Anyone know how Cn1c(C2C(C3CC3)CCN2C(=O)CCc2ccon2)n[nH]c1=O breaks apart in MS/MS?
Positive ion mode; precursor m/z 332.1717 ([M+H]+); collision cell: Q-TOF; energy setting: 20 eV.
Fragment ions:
strong (>30%): 124.040 209.140 332.172
medium (5-30%): 110.097 192.114
weak (<5%): 96.045 180.114
